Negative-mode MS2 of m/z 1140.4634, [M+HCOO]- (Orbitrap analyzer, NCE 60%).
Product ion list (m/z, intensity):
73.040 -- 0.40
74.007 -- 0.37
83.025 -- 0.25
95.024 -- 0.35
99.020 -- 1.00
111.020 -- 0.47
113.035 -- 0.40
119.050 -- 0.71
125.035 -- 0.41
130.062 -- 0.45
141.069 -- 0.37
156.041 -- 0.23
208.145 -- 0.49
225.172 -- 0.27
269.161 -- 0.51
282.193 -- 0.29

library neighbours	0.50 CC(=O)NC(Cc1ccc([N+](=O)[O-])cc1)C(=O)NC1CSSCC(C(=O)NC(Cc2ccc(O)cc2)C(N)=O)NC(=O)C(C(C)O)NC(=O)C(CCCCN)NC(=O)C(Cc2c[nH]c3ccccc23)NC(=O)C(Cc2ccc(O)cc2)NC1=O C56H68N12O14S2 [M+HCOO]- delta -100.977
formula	C54H69N11O10S2
smiles	CC(C)C1NC(=O)C(CCCCN)NC(=O)C(Cc2c[nH]c3ccccc23)NC(=O)C(Cc2ccc(O)cc2)NC(=O)C(NC(=O)C(N)Cc2ccc3ccccc3c2)CSSCC(C(=O)NC(C(N)=O)C(C)O)NC1=O
name	Lanreotide
